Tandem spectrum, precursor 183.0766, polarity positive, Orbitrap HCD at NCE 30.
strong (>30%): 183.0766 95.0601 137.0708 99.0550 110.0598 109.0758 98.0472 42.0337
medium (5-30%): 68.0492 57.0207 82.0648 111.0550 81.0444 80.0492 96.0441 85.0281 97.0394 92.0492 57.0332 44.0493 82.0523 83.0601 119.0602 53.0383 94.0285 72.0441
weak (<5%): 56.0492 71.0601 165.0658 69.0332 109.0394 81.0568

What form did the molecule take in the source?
[M+H]+
Write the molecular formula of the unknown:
C8H10N2O3
Q: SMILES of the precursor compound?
c1(OC2(C(=O)O)CC2)cnn(C)c1
